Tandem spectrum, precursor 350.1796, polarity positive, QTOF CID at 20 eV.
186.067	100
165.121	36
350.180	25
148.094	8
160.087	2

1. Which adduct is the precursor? [M+H]+
2. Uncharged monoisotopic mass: 349.1714
3. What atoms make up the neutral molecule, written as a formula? C17H21F2N5O
4. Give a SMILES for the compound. O=C(Nc1ccn(-c2ccccc2)n1)NC1CCN(CC(F)F)CC1
